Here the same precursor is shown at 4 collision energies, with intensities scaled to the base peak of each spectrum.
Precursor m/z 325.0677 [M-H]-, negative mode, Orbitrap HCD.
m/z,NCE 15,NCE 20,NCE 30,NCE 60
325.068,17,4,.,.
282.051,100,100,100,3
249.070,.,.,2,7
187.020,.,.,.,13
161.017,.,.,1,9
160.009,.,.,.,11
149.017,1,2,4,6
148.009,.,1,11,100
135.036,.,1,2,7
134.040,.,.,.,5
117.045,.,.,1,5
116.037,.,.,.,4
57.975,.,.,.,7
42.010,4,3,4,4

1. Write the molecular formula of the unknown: C15H11FN6S
2. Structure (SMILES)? Fc1ccc(-n2nnnc2CSc2nc3ccccc3[nH]2)cc1
